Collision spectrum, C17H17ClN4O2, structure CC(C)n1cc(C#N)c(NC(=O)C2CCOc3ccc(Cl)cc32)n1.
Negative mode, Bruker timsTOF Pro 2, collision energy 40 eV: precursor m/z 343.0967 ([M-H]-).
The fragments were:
BEGIN PEAKS
- [106.028]=50
- [131.050]=4
- [133.015]=6
- [149.083]=5
- [167.027]=100
- [193.006]=10
END PEAKS
